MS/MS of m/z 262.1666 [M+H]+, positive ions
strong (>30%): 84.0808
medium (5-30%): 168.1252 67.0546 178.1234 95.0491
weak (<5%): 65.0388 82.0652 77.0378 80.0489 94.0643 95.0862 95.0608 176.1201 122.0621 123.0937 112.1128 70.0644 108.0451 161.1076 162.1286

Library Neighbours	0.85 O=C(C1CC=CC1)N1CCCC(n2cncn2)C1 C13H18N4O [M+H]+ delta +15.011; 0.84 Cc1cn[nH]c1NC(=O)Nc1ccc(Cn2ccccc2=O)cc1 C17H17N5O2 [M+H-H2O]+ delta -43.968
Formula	C13H19N5O
Fragments	178.1234 C11H16NO+, 168.1252 C7H14N5+, 95.0491 C6H7O+, 84.0808 C5H10N+, 82.0652 C5H8N+, 77.0378 C6H5+, 67.0546 C5H7+, 65.0388 C5H5+
Smiles	O=C(C1CC12CC2)N1CCCCC1Cc1nn[nH]n1
Instrument	Bruker timsTOF Pro 2
Collision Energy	40 eV
Ccs	158.8
